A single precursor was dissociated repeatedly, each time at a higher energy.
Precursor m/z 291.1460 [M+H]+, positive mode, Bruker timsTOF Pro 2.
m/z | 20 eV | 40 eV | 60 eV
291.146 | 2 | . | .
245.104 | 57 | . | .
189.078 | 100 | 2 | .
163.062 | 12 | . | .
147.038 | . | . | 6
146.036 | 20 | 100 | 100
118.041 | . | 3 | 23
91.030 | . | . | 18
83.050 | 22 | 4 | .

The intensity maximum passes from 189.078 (C9H9N4O+) at low energy to 146.036 (C7H4N3O+) at high energy.
{"fragments": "245.104 C12H13N4O2+, 189.078 C9H9N4O+, 163.062 C7H7N4O+, 146.036 C7H4N3O+, 118.041 C6H4N3+, 83.050 C5H7O+", "formula": "C14H18N4O3", "smiles": "CCOC(=O)C(C)C(C)NC(=O)c1cc2ncccn2n1"}
